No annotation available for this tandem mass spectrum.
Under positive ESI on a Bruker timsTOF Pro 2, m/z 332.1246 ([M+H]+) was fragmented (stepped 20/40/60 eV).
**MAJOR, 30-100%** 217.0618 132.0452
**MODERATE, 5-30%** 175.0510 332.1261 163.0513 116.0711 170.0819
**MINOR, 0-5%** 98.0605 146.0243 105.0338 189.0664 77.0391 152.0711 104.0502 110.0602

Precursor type [M+H]+; M(neutral) = 332.1246 - 1.0073 = 331.1173 Da.
A 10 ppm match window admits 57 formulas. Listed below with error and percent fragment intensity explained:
C15H23FNO2PS +0.6 ppm, 79%
C16H17N3O5 +1.5 ppm, 100%
C14H19F2N3O2S +2.2 ppm, 100%
C10H18N7O4P +4.6 ppm, 100%
C14H14FN7O2 -6.0 ppm, 100%
Parsimony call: C16H17N3O5 (+1.5 ppm, RDBE 10) beats C10H18N7O4P, which covers the fragments equally but needs more heteroatom kinds.
Fragment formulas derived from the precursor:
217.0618 C11H9N2O3+, loss of C5H9NO2
175.0510 C9H7N2O2+, loss of C7H11NO3
170.0819 C8H12NO3+, loss of C8H6N2O2
163.0513 C8H7N2O2+, loss of C8H11NO3
146.0243 C8H4NO2+, loss of C8H14N2O3
132.0452 C8H6NO+, loss of C8H12N2O4
116.0711 C5H10NO2+, loss of C11H8N2O3
98.0605 C5H8NO+, loss of C11H10N2O4
Matched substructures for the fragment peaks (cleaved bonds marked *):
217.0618 *C(=O)CCn1c(=O)[nH]c(=O)c2ccccc21
175.0510 *Cn1c(=O)[nH]c(=O)c2ccccc21
170.0819 *CCC(=O)N1CCC(C(=O)O)C1
163.0513 *n1c(=O)[nH]c(=O)c2ccccc21
The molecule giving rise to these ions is O=C(O)C1CCN(C(=O)CCn2c(=O)[nH]c(=O)c3ccccc32)C1 (C16H17N3O5).
